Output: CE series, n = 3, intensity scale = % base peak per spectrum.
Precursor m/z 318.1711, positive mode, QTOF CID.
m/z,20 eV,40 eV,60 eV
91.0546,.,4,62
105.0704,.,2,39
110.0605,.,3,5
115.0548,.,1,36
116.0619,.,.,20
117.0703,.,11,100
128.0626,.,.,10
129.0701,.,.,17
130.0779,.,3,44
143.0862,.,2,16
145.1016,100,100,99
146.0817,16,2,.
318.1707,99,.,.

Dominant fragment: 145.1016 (C11H13+) at low energy, 117.0703 (C9H9+) at high energy.
ADDUCT: [M+H]+
FRAGMENTS: 146.0817 C6H12NO3+; 145.1016 C11H13+; 143.0862 C11H11+; 130.0779 C10H10+; 129.0701 C10H9+; 128.0626 C10H8+; 117.0703 C9H9+; 116.0619 C9H8+
FORMULA: C18H23NO4
SMILES: CC1(C(=O)N2CCC(O)(C(=O)O)CC2)CCCc2ccccc21
